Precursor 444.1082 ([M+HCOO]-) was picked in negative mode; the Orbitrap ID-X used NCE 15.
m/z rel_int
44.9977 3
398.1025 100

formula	C19H18ClN5O3
neutral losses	CH2O2 (formic acid from the adduct) to 398.1025
smiles	NC(=O)N1CCc2cc(NC(=O)c3cc(N4CCNC4=O)ccc3Cl)ccc21
